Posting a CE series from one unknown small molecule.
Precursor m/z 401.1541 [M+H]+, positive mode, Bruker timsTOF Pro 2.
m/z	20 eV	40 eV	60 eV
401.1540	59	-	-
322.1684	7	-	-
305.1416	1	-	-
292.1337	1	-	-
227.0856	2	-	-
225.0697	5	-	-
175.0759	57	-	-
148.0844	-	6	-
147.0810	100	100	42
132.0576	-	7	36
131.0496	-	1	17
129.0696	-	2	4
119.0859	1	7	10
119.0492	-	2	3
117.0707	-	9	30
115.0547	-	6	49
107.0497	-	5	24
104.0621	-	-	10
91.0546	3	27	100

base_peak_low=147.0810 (C10H11O+); base_peak_high=91.0546 (C7H7+)
- Give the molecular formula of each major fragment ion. 175.0759 C11H11O2+; 147.0810 C10H11O+; 132.0576 C9H8O+; 131.0496 C9H7O+; 119.0859 C9H11+; 117.0707 C9H9+; 115.0547 C9H7+; 107.0497 C7H7O+
- Formula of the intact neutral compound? C21H24N2O4S
- Connectivity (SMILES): O=S(C)(=O)N1CCN(C(=O)C2(c3cccc(OC)c3)CC2)Cc2ccccc21
